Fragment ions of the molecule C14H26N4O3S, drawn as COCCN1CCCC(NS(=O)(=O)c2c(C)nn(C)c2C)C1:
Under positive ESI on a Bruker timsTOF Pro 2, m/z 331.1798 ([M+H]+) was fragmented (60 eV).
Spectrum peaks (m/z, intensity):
{"peak_mz": [70.0660,82.0656,84.0814,96.0815,98.0974,110.0977,114.0921,142.1234],
 "intensity": [21,55,100,32,19,46,27,38],
 "label": ["C4H8N+","C5H8N+","C5H10N+","C6H10N+","C6H12N+","C7H12N+","C6H12NO+","C8H16NO+"]}
Ion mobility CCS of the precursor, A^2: 174.5
